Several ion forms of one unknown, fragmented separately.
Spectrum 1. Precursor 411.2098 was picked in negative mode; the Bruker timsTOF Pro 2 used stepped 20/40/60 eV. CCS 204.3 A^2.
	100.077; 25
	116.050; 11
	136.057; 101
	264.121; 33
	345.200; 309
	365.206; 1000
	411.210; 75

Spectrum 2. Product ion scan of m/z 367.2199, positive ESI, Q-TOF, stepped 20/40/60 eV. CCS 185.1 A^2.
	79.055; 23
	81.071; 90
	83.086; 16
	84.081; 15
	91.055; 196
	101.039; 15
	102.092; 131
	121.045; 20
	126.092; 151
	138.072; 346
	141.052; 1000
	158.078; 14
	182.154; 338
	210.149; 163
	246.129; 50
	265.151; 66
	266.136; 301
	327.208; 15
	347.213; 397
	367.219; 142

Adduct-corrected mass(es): 366.2116 from 411.2098 as [M+HCOO]-, 366.2126 from 367.2199 as [M+H]+.
{"formula": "C20H28F2N2O2", "fragments": "from the [M+HCOO]- precursor, 365.206 C20H27F2N2O2-, 264.121 C15H16F2NO-, 136.057 C8H7FN-", "smiles": "CC(C)(C)C(=O)NC1CCC(C(=O)NCc2ccc(C(F)F)cc2)CC1", "name": "N-{[4-(difluoromethyl)phenyl]methyl}-4-(2,2-dimethylpropanamido)cyclohexane-1-carboxamide"}
